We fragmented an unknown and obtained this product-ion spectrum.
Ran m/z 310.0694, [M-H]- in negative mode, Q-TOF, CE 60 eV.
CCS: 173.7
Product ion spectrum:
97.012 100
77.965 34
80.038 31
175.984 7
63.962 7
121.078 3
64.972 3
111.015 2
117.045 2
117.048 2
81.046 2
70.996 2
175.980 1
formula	C13H17N3O2S2
name	N-({5H,6H,7H,8H-imidazo[1,2-a]pyridin-6-yl}methyl)-5-methylthiophene-2-sulfonamide
smiles	c1(C)ccc(S(=O)(=O)NCC2CCc3nccn3C2)s1
